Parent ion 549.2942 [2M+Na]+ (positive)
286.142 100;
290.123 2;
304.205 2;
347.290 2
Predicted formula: C15H21NO3. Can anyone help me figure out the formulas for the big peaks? 286.142 C15H21NNaO3+. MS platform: Bruker timsTOF Pro 2. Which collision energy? 60 eV. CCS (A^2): 283.3.
